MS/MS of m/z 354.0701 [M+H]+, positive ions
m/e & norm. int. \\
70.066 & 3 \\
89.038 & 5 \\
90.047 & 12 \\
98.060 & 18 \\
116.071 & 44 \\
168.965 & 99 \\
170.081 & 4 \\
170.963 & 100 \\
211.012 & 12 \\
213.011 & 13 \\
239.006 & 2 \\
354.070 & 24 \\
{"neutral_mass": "353.0627", "formula": "C16H20BrNO3", "fragments": "211.012 C10H12Br+; 168.965 C7H6Br+; 116.071 C5H10NO2+; 98.060 C5H8NO+; 90.047 C7H6+", "diagnostic_ions": "70.066 = pyrrolinium (proline/pyrrolidine immonium)", "groups": "carboxylic acid; amide; benzene ring; pyrrolidine; aryl bromide", "smiles": "CCC(Cc1ccccc1Br)C(=O)N1CCC(C(=O)O)C1", "instrument": "Bruker timsTOF Pro 2", "collision_energy": "20/40/60 eV combined", "ccs": "166.7"}
